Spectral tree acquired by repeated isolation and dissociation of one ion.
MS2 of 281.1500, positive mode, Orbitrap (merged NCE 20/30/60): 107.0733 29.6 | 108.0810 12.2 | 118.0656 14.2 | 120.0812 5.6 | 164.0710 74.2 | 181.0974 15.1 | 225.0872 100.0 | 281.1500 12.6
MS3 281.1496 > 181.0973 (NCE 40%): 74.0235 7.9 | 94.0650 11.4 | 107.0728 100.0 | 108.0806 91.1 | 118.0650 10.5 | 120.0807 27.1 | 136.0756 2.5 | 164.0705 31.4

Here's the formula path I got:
C14H21N2O4+ -(C5H8O2)-> C9H13N2O2+
Identify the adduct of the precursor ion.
[M+H]+
Top-ranked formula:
C14H20N2O4
2D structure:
Cc1cc(CC(NC(=O)OC(C)(C)C)C(=O)O)ccn1
